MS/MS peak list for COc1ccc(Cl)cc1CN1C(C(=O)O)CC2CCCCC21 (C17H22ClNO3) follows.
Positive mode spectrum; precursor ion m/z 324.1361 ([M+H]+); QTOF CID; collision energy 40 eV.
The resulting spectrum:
- 89.039 : 4
- 91.055 : 9
- 99.000 : 2
- 125.016 : 100
- 127.031 : 17
- 153.022 : 5
- 155.026 : 100
